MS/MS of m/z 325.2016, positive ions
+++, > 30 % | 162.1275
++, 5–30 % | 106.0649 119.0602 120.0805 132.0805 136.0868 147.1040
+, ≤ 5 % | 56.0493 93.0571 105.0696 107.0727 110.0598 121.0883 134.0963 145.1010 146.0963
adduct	[M+H]+
formula	C19H24N4O
precursor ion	C19H25N4O+
fragments	162.1275 C11H16N+; 147.1040 C10H13N+; 132.0805 C9H10N+
rdbe	10
smiles	C(C)C(Nc1ccc(C)cc1C)C(=O)NN=Cc1cccc(C)n1
name	2-(2,4-dimethylanilino)-N'-[(6-methyl-2-pyridinyl)methylene]butanohydrazide
instrument	Orbitrap ID-X
collision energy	60% (normalized)
